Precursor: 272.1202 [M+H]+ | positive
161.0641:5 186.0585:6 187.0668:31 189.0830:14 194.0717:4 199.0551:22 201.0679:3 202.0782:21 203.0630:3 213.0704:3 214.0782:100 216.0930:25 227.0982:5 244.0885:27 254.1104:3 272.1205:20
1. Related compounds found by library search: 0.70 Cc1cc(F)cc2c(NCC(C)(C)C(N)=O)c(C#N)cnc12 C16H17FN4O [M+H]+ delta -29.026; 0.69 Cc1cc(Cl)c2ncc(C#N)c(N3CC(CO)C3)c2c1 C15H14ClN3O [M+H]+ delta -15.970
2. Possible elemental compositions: C9H22ClN3O2S (+2.9 ppm), C15H14FN3O (+3.1 ppm), C11H20ClF2NO2 (-7.9 ppm), C10H17N5O2S (+9.7 ppm); 21 CHNOPSFCl formulas within 10 ppm
3. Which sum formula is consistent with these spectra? C15H14FN3O
4. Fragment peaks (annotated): 244.0885 C13H11FN3O+, 216.0930 C12H11FN3+, 214.0782 C12H9FN3+, 202.0782 C11H9FN3+, 187.0668 C11H8FN2+
5. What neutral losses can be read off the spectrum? C2H4 (ethylene) to 244.0885
6. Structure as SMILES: Cc1cc(F)cc2c(N3CCC(O)C3)c(C#N)cnc12
7. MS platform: Bruker timsTOF Pro 2
8. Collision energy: 40 eV
9. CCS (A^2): 162.0
